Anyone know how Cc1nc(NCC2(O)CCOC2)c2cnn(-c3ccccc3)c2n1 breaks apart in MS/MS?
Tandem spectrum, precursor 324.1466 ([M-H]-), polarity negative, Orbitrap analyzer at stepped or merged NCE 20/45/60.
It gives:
64.0063 = 33; 65.0141 = 153; 79.0298 = 41; 117.0456 = 115; 141.0455 = 143; 209.0829 = 55; 211.0986 = 25; 221.0831 = 28; 222.0783 = 68; 224.0939 = 245; 238.1097 = 201; 324.1466 = 999
